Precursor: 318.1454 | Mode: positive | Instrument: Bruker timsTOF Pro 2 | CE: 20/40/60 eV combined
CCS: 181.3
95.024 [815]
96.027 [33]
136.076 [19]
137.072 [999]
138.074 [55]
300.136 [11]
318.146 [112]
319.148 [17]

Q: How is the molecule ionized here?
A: [M+H]+
Q: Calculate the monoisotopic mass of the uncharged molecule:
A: 317.1376
Q: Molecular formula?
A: C16H19N3O4
Q: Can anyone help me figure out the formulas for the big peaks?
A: 137.072 C7H9N2O+, 95.024 C4H3N2O+
Q: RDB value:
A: 9
Q: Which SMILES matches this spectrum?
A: Cc1cc(OCC(=O)O)ccc1NC(=O)c1ccn(C(C)C)n1
Q: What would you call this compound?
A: 2-{3-methyl-4-[1-(propan-2-yl)-1H-pyrazole-3-amido]phenoxy}acetic acid
